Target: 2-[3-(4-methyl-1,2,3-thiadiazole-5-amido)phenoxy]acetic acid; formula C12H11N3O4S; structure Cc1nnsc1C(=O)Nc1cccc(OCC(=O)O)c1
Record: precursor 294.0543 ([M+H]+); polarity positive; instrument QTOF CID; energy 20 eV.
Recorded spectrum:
#, m/z, Relative (%), ion
1, 73.0111, 10, 
2, 98.9905, 3, 
3, 101.0171, 20, C3H5N2S+
4, 120.0448, 3, C7H6NO+
5, 146.0610, 3, 
6, 148.0396, 100, C8H6NO2+
7, 179.0396, 3, 
8, 190.0328, 4, 
9, 192.0480, 4, 
10, 194.0450, 26, C9H8NO4+
11, 207.0351, 12, 
12, 220.0436, 10, 
13, 233.0683, 3, 
14, 248.0462, 3, 
15, 266.0508, 5, 
16, 294.0545, 43, C12H12N3O4S+
CCS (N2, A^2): 160.7
